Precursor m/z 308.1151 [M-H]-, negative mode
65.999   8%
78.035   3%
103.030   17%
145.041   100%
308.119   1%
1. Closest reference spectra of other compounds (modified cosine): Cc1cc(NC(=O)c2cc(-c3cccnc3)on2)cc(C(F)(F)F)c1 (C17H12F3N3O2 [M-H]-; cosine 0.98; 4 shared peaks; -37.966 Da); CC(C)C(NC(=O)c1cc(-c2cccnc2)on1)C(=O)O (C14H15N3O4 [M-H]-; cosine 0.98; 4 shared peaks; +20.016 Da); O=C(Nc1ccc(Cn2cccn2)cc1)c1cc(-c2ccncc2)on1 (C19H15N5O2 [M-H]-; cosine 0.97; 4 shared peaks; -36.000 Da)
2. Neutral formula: C16H15N5O2
3. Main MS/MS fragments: 145.041 C8H5N2O-; 103.030 C6H3N2-; 65.999 C3NO-
4. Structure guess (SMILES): O=C(c1cc(-c2cccnc2)on1)N1CCCC1c1ncc[nH]1
5. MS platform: Bruker timsTOF Pro 2
6. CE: stepped 20/40/60 eV
7. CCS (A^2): 170.3
